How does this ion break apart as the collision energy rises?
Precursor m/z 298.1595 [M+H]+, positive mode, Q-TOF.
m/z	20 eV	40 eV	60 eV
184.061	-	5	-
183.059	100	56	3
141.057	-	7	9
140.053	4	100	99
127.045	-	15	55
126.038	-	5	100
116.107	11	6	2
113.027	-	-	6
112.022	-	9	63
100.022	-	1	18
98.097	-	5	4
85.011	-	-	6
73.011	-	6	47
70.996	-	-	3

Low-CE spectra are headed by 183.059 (C8H11N2OS+); high-CE spectra are headed by 126.038 (C6H8NS+).
1. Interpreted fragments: 183.059 C8H11N2OS+, 140.053 C7H10NS+, 127.045 C6H9NS+, 126.038 C6H8NS+, 116.107 C6H14NO+, 112.022 C5H6NS+, 100.022 C4H6NS+
2. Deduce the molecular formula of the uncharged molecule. C14H23N3O2S
3. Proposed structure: C(C)(CNC(=O)N1CC(C)OC(C)C1)c1ncc(C)s1
